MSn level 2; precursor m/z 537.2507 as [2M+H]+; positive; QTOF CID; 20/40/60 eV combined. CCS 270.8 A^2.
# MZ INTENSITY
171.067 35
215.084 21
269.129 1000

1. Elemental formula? C16H16N2O2
2. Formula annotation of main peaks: 269.129 C16H17N2O2+
